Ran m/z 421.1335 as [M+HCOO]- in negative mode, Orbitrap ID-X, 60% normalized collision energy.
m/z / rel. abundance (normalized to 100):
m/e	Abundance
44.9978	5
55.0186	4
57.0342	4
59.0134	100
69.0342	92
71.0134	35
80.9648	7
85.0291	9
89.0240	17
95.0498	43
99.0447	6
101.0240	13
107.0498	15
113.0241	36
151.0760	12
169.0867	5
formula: C16H24O10
smiles: CC1C(O)CC2C(C(=O)O)=COC(OC3OC(CO)C(O)C(O)C3O)C21
name: Loganic acid
reported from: Strychnos lucida, Strychnos nux-vomica, Strychnos axillaris and 62 more
